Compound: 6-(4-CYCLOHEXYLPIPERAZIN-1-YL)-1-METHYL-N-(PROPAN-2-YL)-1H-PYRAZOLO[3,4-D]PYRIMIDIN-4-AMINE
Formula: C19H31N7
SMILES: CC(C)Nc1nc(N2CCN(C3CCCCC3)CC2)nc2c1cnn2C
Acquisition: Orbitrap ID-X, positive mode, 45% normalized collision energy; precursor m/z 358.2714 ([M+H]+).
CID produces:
STRONG, >30%: 233.151 [C11H17N6+]
MEDIUM, 5-30%: 276.193 [C13H22N7+] 261.182 [C13H21N6+] 259.166 [C13H19N6+] 191.104 [C8H11N6+] 126.127 [C8H16N+]
WEAK, <5%: 219.135 [C10H15N6+] 44.049 [C2H6N+]
